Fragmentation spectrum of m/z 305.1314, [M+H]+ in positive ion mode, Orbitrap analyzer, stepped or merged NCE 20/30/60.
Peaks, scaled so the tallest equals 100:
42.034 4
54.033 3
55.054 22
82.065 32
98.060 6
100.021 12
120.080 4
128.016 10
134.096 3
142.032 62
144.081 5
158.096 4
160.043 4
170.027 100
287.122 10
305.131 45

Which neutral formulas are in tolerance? C16H20N2O2S (-1.4 ppm), C10H19F3N2O5 (-1.6 ppm), C8H22ClFN6OS (-2.3 ppm), C11H23F3N2S2 (-4.4 ppm), C8H19ClF2N6O2 (+5.0 ppm); 23 CHNOPSFCl formulas within 5 ppm
Molecular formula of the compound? C16H20N2O2S
Which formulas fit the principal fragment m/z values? 287.122 C16H19N2OS+, 170.027 C7H8NO2S+, 142.032 C6H8NOS+, 128.016 C5H6NOS+, 100.021 C4H6NS+
Contained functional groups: amide; thioether; benzene ring
Output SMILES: CCc1cccc(C)c1NC(=O)CSc1nc(C)c(C)o1
